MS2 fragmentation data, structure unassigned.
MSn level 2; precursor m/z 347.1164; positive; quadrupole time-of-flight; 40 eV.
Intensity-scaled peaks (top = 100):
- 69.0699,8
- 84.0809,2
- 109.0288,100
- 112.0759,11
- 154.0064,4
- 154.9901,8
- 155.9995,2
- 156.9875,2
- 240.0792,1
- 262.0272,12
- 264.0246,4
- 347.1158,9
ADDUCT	[M+H]+
FORMULA	C18H19ClN2O3
SMILES	Cc1occc1C(=O)Nc1ccc(C(=O)N2CCCCC2)c(Cl)c1
